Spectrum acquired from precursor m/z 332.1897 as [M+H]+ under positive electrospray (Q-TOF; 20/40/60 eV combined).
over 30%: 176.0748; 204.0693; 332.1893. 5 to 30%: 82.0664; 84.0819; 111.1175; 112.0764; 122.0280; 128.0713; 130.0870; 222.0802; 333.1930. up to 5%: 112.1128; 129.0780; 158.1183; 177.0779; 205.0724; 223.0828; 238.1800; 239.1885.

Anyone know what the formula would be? C16H29NO4S. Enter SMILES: CCC1CCCCC1OC(=O)C1CCN(S(=O)(=O)CC)CC1. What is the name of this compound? 2-ethylcyclohexyl 1-(ethanesulfonyl)piperidine-4-carboxylate.
